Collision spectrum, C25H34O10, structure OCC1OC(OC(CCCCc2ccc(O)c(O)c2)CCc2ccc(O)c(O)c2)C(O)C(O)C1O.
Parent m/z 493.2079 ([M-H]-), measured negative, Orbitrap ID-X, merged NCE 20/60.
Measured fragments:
59.014	321
71.014	146
85.029	57
89.024	43
101.024	63
108.021	304
109.029	74
113.024	35
119.050	50
121.029	36
122.037	311
135.045	88
137.061	218
191.107	116
193.086	168
285.148	37
303.158	68
313.143	327
331.153	999
493.205	580
